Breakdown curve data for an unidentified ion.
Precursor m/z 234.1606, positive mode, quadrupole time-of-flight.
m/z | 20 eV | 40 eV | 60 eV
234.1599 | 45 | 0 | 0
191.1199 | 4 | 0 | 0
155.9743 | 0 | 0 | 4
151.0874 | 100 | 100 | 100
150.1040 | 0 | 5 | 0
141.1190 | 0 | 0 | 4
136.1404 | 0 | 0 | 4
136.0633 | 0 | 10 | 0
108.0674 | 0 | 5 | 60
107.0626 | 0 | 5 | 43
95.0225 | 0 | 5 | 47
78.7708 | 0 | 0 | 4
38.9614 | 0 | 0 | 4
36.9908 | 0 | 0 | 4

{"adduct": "[M+H-CH3OH]+", "formula": "C14H23N3O2", "smiles": "COCC1CCC1NC(=O)c1cc(C(C)(C)C)n[nH]1"}
